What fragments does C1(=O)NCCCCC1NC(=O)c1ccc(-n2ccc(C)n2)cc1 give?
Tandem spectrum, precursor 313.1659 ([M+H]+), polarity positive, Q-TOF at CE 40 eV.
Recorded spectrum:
84.0809,8%[C5H10N+] 116.0496,10%[C8H6N+] 130.0653,5%[C9H8N+] 157.0760,23%[C10H9N2+] 185.0713,100%[C11H9N2O+]
